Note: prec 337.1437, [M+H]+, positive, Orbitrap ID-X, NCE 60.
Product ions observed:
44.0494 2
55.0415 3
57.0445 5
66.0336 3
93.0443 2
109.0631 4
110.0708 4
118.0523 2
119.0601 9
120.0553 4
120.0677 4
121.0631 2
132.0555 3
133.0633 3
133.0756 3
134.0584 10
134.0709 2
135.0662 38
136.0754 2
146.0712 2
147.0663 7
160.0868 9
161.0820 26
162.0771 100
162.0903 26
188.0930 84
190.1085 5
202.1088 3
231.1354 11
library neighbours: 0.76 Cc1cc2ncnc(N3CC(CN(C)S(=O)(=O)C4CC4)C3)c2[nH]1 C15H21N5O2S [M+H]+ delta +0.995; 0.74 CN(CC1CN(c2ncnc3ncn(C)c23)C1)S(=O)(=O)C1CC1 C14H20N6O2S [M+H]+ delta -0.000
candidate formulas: C21H20O4 (+0.8 ppm), C14H20N6O2S (-1.3 ppm), C19H22F2OS (+1.4 ppm), C12H14F2N10 (-2.0 ppm); 29 CHNOPSFCl formulas within 5 ppm
formula: C14H20N6O2S
fragments: 231.1354 C11H15N6+; 188.0930 C9H10N5+; 162.0771 C7H8N5+; 161.0820 C8H9N4+; 135.0662 C6H7N4+
smiles: Cc1nnc2ccc(N3CC(CN(C)S(=O)(=O)C4CC4)C3)nn12
